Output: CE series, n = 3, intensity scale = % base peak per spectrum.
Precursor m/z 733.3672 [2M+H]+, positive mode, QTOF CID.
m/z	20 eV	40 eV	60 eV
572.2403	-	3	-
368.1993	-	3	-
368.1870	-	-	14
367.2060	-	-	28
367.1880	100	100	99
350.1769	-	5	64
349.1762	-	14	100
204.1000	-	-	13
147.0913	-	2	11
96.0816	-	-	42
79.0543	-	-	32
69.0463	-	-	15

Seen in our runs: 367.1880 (C19H23N6O2+) tops the low-energy scan, 349.1762 (C19H21N6O+) tops the high-energy scan.
Question: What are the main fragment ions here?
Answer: 367.1880 C19H23N6O2+; 349.1762 C19H21N6O+; 147.0913 C9H11N2+; 96.0816 C6H10N+; 79.0543 C6H7+; 69.0463 C3H5N2+
Question: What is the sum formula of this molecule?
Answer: C19H22N6O2
Question: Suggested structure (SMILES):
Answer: O=C(Cc1ccc(-n2cnnc2)cc1)NC1CC(Cn2cccn2)CC1O
Question: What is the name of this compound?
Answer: rac-N-[(1R,2R)-2-hydroxy-4-[(1H-pyrazol-1-yl)methyl]cyclopentyl]-2-[4-(4H-1,2,4-triazol-4-yl)phenyl]acetamide
